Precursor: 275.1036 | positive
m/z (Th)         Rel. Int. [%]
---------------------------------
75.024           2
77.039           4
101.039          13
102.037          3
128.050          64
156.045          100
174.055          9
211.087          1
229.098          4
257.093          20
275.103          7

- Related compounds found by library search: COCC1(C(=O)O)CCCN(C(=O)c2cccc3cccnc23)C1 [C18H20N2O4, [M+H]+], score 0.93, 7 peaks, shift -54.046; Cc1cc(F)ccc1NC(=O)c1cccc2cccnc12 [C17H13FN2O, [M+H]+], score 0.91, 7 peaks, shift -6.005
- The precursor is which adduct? [M+H]+
- Candidate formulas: C14H14N2O4 (+3.5 ppm), C12H19FN2S2 (-3.8 ppm), C10H20ClFO5 (-7.3 ppm); 33 CHNOPSFCl formulas within 10 ppm
- Identify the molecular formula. C14H14N2O4
- Which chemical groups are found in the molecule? carboxylic acid; amide; alcohol; benzene ring; pyridine
- Structure, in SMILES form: CC(O)C(NC(=O)c1cccc2cccnc12)C(=O)O
- MS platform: Bruker timsTOF Pro 2
- Energy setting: stepped 20/40/60 eV
